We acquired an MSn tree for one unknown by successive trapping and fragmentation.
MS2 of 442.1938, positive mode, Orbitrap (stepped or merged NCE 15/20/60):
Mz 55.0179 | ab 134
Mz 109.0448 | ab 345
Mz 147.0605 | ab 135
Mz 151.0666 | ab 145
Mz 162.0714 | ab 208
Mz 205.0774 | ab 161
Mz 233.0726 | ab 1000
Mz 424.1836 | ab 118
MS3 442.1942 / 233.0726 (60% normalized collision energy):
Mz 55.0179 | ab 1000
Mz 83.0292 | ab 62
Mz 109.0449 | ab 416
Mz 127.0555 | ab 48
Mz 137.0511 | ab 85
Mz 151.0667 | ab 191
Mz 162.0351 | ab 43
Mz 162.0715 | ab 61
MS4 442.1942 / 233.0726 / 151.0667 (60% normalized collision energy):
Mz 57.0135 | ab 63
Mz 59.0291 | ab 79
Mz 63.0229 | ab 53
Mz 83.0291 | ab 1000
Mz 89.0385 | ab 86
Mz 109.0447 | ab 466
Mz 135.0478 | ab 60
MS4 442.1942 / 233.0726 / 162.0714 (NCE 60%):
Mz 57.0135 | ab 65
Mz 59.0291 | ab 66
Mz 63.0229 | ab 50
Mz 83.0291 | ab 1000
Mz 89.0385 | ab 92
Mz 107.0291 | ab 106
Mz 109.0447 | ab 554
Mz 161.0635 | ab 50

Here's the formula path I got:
C24H26F2N3O3+, minus C12H16FNO gives C12H10FN2O2+, minus C4H2O2 gives C8H8FN2+
C24H26F2N3O3+, minus C12H16FNO gives C12H10FN2O2+, minus C2HNO2 gives C10H9FN+
State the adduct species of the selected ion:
[M+H]+
Based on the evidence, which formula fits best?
C24H25F2N3O3
Elucidated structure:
c1(-c2ccc(F)c(C)c2)noc(CCC(=O)N2CCCC2CC(O)c2ccc(F)cc2)n1
